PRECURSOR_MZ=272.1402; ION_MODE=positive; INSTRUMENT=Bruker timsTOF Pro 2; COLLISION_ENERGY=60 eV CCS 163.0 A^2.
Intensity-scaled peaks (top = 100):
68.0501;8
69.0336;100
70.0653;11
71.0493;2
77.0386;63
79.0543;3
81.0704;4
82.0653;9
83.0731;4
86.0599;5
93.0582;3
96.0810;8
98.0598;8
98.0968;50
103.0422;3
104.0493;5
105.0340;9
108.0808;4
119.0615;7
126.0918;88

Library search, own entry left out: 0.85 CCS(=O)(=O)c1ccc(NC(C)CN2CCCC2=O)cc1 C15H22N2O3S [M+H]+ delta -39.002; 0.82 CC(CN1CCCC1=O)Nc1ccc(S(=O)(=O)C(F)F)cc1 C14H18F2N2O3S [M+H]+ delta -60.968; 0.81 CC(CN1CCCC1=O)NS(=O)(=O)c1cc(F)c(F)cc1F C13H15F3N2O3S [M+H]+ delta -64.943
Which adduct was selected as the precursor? [M+H]+
Formula: C15H17N3O2
Anyone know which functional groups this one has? lactam, benzene ring
Report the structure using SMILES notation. CCC(c1nnc(-c2ccccc2)o1)N1CCCC1=O
